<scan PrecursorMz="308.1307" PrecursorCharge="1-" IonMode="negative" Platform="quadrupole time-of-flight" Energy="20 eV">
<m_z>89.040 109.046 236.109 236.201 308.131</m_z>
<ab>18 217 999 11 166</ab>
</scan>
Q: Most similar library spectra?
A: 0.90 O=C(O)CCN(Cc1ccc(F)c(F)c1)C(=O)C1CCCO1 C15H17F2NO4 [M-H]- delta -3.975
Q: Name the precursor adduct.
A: [M-H]-
Q: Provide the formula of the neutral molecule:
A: C16H20FNO4
Q: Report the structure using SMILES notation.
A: Cc1ccc(F)c(C(=O)N(CCC(=O)O)C2CCOCC2)c1
Q: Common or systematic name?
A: 3-[1-(2-fluoro-5-methylphenyl)-N-(oxan-4-yl)formamido]propanoic acid
